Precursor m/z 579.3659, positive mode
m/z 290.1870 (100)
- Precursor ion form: [2M+H]+
- Neutral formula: C16H23N3O2
- Annotate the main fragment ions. 290.1870 C16H24N3O2+
- Instrument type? Bruker timsTOF Pro 2
- Which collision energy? 20 eV
- Collision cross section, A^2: 246.3
